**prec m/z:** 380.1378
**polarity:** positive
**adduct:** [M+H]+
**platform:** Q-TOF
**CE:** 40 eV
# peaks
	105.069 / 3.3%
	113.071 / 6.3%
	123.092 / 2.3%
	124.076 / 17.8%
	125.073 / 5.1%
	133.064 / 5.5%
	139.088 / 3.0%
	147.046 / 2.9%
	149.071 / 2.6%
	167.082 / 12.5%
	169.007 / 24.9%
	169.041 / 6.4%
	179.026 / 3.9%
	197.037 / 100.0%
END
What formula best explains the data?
C18H22ClN3O4
Any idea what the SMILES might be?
C(=O)(NCc1cc(Cl)c2c(c1)OCCCO2)N1CCC2(CNC(=O)C2)C1
